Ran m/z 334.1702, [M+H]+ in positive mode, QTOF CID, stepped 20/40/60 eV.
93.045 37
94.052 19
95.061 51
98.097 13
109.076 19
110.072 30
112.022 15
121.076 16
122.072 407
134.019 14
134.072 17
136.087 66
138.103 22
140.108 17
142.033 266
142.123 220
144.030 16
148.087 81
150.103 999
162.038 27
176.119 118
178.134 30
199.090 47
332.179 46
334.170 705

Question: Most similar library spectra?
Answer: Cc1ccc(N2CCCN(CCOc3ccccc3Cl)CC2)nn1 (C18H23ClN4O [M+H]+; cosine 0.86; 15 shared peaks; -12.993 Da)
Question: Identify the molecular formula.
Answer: C16H23N5OS
Question: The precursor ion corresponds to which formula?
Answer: C16H24N5OS+
Question: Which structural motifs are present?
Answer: methoxy; tertiary amine; thiazole
Question: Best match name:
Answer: 1-{[2-(methoxymethyl)-1,3-thiazol-4-yl]methyl}-4-(6-methylpyridazin-3-yl)-1,4-diazepane
Question: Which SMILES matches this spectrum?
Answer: COCc1nc(CN2CCCN(c3ccc(C)nn3)CC2)cs1
